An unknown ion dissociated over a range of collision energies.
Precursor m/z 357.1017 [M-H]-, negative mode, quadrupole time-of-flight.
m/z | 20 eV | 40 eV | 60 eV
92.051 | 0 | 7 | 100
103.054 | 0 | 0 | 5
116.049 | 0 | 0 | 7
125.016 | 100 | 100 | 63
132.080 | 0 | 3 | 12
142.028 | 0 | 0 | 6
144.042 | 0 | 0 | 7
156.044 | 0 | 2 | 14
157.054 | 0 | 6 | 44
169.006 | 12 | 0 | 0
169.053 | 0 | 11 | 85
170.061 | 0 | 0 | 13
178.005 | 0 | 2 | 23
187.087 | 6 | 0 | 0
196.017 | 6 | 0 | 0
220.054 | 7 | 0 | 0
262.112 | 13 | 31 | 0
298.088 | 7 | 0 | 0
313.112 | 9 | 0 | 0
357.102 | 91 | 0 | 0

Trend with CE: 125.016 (C7H6Cl-) dominant early, 92.051 (C6H6N-) dominant late.
Which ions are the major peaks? 262.112 C17H14N2O-, 178.005 C9H5ClNO-, 170.061 C11H8NO-, 169.006 C8H6ClO2-, 132.080 C9H10N-, 125.016 C7H6Cl-, 92.051 C6H6N-. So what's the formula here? C19H19ClN2O3. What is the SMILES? CN(Cc1c(Cl)cccc1C(=O)O)C1CCN(c2ccccc2)C1=O. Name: 3-chloro-2-{[methyl(2-oxo-1-phenylpyrrolidin-3-yl)amino]methyl}benzoic acid.
